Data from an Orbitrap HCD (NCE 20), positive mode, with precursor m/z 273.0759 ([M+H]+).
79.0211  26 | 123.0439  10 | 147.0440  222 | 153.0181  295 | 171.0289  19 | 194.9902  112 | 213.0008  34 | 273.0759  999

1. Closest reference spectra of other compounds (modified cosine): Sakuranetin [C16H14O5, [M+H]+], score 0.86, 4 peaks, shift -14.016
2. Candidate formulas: C15H12O5 (+0.6 ppm), C6H14F2N6S2 (-1.2 ppm), C8H18ClN2O4P (-2.4 ppm), C9H13N4O4P (+4.3 ppm), C16H8N4O (-4.4 ppm); 18 CHNOPSFCl formulas within 5 ppm
3. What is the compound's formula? C15H12O5
4. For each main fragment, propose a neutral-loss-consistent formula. 153.0181 C7H5O4+, 147.0440 C9H7O2+
5. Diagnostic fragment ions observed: 147.0440 = coumaroyl acylium
6. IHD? 10
7. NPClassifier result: Shikimates and Phenylpropanoids > Flavonoids > Chalcones
8. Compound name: naringenin chalcone
9. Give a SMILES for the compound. c1cc(O)ccc1C=CC(=O)c1c(O)cc(O)cc1O
10. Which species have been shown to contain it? Streptomyces venezuelae, Salvia xalapensis, Salvia leucantha and others
